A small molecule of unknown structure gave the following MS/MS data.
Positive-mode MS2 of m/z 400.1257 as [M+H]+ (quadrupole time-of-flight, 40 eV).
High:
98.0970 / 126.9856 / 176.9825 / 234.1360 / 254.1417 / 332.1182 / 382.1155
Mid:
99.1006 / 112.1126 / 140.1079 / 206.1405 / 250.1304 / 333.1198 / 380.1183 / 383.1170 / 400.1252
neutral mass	399.1177
precursor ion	C16H20F2N5O3S+
fragments	382.1155 C16H18F2N5O2S+; 176.9825 C6H3F2O2S+; 140.1079 C8H14NO+; 112.1126 C7H14N+; 98.0970 C6H12N+
neutral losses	H2O (water) to 382.1155
formula	C16H19F2N5O3S
rdbe	9
groups	amide; thiophene
smiles	O=C(Nc1ncn(CC(=O)N2CCCCCC2)n1)c1sccc1OC(F)F
